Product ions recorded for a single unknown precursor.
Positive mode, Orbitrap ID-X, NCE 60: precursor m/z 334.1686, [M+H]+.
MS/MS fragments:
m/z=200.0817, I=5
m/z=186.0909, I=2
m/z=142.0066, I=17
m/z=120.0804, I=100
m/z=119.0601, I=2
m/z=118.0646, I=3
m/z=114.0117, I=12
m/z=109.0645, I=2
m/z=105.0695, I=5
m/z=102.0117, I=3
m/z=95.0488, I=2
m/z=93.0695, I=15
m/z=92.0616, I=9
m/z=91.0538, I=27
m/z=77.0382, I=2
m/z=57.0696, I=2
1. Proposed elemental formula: C16H23N5OS
2. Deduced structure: Cc1ccc(CNn2cnnc2SCC(=O)NC(C)(C)C)cc1
